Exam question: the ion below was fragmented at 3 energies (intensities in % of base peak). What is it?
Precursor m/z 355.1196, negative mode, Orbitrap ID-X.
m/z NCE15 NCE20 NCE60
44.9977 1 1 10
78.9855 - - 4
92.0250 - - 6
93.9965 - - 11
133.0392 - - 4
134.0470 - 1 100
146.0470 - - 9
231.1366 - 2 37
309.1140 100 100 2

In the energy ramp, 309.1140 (C12H17N6O2S-) starts as the base peak and 134.0470 (C5H4N5-) ends as it.
1. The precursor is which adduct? [M+HCOO]-
2. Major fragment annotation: 309.1140 C12H17N6O2S-; 231.1366 C11H15N6-; 134.0470 C5H4N5-; 93.9965 CH4NO2S-
3. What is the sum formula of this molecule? C12H18N6O2S
4. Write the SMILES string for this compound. CS(=O)(=O)N1CCC(CNc2ncnc3[nH]ncc23)CC1
